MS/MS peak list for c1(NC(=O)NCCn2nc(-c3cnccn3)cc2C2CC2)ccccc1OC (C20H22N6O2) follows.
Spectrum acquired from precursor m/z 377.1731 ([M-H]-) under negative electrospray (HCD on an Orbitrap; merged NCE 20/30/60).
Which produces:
41.998 5
44.998 2
107.037 100
122.061 62
185.083 88
191.082 4
377.172 5
